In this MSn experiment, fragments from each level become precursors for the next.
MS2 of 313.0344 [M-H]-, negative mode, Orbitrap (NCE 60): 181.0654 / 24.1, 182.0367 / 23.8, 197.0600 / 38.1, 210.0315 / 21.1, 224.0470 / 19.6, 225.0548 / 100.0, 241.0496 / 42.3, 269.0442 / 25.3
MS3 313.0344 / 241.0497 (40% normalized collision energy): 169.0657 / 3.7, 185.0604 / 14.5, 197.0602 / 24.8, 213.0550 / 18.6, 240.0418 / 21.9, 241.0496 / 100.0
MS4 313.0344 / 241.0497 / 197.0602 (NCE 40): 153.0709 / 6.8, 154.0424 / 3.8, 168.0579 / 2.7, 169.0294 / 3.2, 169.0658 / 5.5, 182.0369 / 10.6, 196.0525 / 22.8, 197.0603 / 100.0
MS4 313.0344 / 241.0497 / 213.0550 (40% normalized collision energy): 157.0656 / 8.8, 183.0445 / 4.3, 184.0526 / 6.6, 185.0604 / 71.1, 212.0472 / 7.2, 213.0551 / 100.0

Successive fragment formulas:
C16H9O7-, minus C2O3 gives C14H9O4-, minus CO2 gives C13H9O2-
C16H9O7-, minus C2O3 gives C14H9O4-, minus CO gives C13H9O3-
{"formula": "C16H10O7", "smiles": "Cc1cc2c(c(O)c1C(=O)O)C(=O)c1c(O)cc(O)cc1C2=O", "name": "Endocrocin", "reported_from": "Cortinarius sanguineus, Cortinarius cinnabarinus, Aspergillus fumigatus, Aspergillus amstelodami"}
